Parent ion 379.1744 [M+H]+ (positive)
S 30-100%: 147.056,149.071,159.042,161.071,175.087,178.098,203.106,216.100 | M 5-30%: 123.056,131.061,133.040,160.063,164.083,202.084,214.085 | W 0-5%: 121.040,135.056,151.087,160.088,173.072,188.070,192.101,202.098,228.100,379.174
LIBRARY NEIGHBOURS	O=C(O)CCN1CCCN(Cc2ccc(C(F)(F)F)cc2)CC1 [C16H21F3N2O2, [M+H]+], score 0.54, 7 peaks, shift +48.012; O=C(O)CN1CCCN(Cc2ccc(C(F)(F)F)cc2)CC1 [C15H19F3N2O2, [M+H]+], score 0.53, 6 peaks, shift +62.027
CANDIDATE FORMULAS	C10H24F2N6O7 (-0.9 ppm), C19H21F3N4O (+1.0 ppm), C21H27FO3S (+1.7 ppm), C18H23FN4O4 (-8.5 ppm); 86 CHNOPSFCl formulas within 10 ppm
FORMULA	C19H21F3N4O
SMILES	NC(=O)c1cccnc1N1CCCN(Cc2ccc(C(F)(F)F)cc2)CC1
INSTRUMENT	Bruker timsTOF Pro 2
COLLISION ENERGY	40 eV
CCS	185.2
